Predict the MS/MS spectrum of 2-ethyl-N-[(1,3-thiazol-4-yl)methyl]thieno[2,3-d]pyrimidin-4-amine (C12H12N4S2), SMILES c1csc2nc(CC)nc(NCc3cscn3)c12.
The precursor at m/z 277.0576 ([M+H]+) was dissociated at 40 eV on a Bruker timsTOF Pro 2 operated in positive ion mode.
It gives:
70.9958 (10), 98.0066 (100, C4H4NS+), 135.0018 (14, C6H3N2S+), 163.0331 (43, C8H7N2S+), 180.0598 (79, C8H10N3S+), 277.0583 (16, C12H13N4S2+)
